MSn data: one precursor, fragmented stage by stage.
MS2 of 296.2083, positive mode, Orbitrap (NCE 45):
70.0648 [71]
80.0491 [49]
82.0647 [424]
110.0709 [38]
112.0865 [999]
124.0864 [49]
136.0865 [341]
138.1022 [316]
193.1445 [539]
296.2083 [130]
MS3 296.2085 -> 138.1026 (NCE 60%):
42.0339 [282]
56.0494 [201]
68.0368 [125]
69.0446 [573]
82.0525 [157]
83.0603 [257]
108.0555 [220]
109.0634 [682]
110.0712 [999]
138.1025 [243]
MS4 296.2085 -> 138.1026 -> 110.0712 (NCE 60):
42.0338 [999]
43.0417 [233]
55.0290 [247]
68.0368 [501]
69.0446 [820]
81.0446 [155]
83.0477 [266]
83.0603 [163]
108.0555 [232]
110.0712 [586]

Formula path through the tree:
C14H26N5O2+ -(C7H14N2O2)-> C7H12N3+ -(C2H4)-> C5H8N3+
{"adduct": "[M+H]+", "formula": "C14H25N5O2", "smiles": "CCn1ccnc1N1CCN(CC(=O)NCCOC)CC1"}
